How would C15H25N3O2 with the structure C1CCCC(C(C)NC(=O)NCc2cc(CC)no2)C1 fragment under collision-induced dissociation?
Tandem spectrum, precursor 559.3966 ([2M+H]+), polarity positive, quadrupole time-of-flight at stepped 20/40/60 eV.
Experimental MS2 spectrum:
72.0448 11 C3H6NO+
110.0609 9 C6H8NO+
127.0873 14 C6H11N2O+
170.0932 5 C7H12N3O2+
280.2021 100 C15H26N3O2+
